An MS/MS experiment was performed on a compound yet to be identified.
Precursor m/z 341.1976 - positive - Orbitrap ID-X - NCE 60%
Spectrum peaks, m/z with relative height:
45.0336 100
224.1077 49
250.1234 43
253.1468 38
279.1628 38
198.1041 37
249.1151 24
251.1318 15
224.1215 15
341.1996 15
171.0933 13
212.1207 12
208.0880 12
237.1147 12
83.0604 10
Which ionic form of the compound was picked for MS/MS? [M+H]+
Ion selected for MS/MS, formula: C19H25N4O2+
What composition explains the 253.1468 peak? C15H17N4+
Formula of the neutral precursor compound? C19H24N4O2
Which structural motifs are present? alcohol; benzene ring; pyrazole; pyrimidine
Report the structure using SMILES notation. CCc1nn2c(NCCOCCO)cc(C)nc2c1-c1ccccc1
What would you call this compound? 2-(2-((2-ethyl-5-methyl-3-phenylpyrazolo[1,5-a]pyrimidin-7-yl)amino)ethoxy)ethanol
